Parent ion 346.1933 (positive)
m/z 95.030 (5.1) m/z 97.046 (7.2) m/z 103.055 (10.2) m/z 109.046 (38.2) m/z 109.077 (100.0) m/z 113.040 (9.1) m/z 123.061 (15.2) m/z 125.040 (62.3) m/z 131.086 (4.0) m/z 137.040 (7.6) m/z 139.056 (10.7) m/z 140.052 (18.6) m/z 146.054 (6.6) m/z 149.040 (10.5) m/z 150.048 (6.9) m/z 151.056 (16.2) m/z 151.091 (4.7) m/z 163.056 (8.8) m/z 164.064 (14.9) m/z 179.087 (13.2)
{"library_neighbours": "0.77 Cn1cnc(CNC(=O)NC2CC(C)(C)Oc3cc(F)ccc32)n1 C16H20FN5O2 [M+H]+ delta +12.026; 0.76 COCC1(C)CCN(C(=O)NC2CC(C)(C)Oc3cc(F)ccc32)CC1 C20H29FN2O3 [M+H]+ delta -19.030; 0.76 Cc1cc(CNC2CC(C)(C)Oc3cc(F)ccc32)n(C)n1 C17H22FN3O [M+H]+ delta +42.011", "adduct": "[M+H]+", "neutral_mass": "345.1853", "candidate_formulas": "C19H24FN3O2 (+2.2 ppm), C17H32NO2PS (-9.0 ppm), C24H24FN (-9.4 ppm), C18H32ClNOS (-9.5 ppm); 40 CHNOPSFCl formulas within 10 ppm", "formula": "C19H24FN3O2", "precursor_ion": "C19H25FN3O2+", "diagnostic_ions": "109.046 = fluorobenzyl", "groups": "amide, benzene ring, pyrazole, aryl fluoride", "smiles": "Cc1c(CCC(=O)NC2CC(C)(C)Oc3cc(F)ccc32)cnn1C", "instrument": "Bruker timsTOF Pro 2", "collision_energy": "60 eV", "ccs": "181.4"}
